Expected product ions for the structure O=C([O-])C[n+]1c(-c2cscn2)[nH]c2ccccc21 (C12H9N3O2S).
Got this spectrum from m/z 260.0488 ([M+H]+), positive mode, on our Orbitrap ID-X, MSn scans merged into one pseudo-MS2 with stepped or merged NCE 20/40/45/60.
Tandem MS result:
51.0229[9],65.0385[10],75.0229[14],103.0416[16],129.0446[32],130.0399[15],131.0603[11],143.0603[42],145.0760[30],155.0603[14],156.0681[57],174.0246[33],175.0324[34],187.0323[100],189.0480[49],201.0355[11],202.0433[32],214.0433[37],216.0589[55],260.0485[23]
